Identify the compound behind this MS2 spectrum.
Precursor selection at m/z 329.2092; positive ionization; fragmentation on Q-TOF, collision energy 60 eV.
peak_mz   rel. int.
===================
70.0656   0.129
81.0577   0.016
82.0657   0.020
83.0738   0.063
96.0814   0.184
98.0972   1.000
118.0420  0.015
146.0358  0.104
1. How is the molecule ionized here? [M+H]+
2. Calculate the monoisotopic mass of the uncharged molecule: 328.2012
3. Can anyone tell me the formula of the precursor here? C17H25N6O+
4. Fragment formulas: 98.0972 C6H12N+; 96.0814 C6H10N+; 70.0656 C4H8N+
5. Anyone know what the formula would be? C17H24N6O
6. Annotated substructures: amide; tertiary amine; piperidine; pyrrolidine; pyrazole; pyrimidine
7. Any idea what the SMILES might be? CN1CCC(N2CCC(NC(=O)c3cc4ncccn4n3)C2)CC1
